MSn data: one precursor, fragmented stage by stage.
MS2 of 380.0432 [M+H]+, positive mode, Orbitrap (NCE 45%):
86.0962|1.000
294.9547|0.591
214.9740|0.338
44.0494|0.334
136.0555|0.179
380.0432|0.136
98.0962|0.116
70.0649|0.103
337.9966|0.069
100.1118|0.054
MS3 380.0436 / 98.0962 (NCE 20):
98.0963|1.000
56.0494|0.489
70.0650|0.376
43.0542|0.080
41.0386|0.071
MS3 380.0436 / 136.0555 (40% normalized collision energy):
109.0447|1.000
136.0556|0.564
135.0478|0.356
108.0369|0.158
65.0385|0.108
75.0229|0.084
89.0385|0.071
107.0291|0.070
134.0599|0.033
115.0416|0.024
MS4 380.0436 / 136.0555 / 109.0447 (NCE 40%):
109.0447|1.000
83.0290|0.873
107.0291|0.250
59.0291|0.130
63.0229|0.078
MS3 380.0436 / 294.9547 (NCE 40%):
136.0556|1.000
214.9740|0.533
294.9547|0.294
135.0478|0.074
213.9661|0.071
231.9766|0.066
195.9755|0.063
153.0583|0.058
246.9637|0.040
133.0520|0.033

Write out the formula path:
C13H20BrFN3O2S+, minus C7H8BrFN2O2S gives C6H12N+
C13H20BrFN3O2S+, minus C5H11N gives C8H9BrFN2O2S+
1. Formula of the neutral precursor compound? C13H19BrFN3O2S
2. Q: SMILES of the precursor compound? CCCN1CCN(c2c(F)cc(S(N)(=O)=O)cc2Br)CC1
